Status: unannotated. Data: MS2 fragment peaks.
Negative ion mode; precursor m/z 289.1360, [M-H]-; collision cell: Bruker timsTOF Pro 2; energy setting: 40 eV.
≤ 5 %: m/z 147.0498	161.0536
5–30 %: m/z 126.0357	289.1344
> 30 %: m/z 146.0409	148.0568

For [M-H]- the neutral molecule weighs 289.1360 + 1.0073 = 290.1433.
Tolerance 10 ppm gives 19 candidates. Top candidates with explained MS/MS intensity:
C7H21F2N6O2P +0.4 ppm, 97%
C16H19FN2O2 +0.8 ppm, 100%
C9H16F2N8O +6.1 ppm, 59%
C11H22N4O3S +6.9 ppm, 96%
C14H18F4N2 +9.2 ppm, 55%
Highest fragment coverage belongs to C16H19FN2O2, which deviates by +0.8 ppm and has RDBE 8.
Reading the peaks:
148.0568 C9H7FN-, loss of C7H11NO2
147.0498 C9H6FN-, loss of C7H12NO2
146.0409 C9H5FN-, loss of C7H13NO2
Cleavage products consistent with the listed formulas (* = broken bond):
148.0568 *Cc1c[nH]c2cc(F)ccc12
147.0498 *Cc1c[nH]c2cc(F)ccc12
146.0409 *Cc1c[nH]c2cc(F)ccc12
The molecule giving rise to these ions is O=C(Cc1c[nH]c2cc(F)ccc12)NCC1CCCCO1 (C16H19FN2O2).
